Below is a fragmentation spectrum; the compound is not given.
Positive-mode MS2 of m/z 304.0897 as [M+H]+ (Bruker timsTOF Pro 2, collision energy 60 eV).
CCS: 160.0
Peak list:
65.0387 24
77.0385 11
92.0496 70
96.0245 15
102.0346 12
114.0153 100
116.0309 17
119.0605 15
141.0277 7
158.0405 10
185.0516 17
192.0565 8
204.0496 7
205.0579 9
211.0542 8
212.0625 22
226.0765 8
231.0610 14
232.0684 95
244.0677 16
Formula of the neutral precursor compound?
C15H11F2N3O2
2D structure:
O=C1CCN(C(=O)c2ncc(F)cc2F)c2ccccc2N1
